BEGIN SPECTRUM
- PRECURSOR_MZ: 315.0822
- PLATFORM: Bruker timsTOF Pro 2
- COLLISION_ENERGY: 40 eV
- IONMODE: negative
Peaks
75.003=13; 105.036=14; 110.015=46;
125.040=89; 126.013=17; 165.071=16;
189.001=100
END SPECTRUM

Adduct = [M-H]-
Formula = C13H17FN2O4S
Smiles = COc1ccc(S(=O)(=O)NC2C(=O)NCC2(C)C)cc1F
